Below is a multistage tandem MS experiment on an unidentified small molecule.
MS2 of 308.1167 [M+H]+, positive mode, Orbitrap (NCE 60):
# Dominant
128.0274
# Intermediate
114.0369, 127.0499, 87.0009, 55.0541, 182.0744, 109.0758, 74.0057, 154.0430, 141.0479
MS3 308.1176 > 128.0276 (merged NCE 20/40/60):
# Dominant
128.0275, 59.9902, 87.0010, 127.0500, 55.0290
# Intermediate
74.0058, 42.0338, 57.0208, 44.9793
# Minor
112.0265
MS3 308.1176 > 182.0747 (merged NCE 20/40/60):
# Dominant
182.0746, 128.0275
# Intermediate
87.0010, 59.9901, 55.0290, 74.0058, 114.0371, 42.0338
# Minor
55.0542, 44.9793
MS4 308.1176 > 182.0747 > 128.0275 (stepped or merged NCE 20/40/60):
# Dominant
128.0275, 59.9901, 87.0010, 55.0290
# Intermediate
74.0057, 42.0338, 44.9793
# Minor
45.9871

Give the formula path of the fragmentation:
C13H18N5O2S+ -(C9H12N2O2)-> C4H6N3S+
C13H18N5O2S+ -(C5H6N2O2)-> C8H12N3S+ -(C4H6)-> C4H6N3S+
1. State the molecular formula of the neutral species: C13H17N5O2S
2. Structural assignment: COc1cnc(OC2CCN(c3nc(C)ns3)CC2)nc1
